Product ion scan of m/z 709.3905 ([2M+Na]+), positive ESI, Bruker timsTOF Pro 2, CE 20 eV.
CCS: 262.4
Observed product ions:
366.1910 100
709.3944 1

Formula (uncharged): C18H25N5O2
Which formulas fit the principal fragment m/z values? 366.1910 C18H25N5NaO2+
